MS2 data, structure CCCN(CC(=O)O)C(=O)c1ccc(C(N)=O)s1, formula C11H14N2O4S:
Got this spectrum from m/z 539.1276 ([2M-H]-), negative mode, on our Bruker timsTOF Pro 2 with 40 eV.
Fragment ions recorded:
strong (>30%): 182.065 [C9H12NOS-] 225.070 [C10H13N2O2S-] 140.017 [C6H6NOS-] 208.044 [C10H10NO2S-] 269.060 [C11H13N2O4S-] 97.012 [C5H5S-] 165.997 [C7H4NO2S-]
medium (5-30%): 122.991 [C6H3OS-] 126.002 [C5H4NOS-]
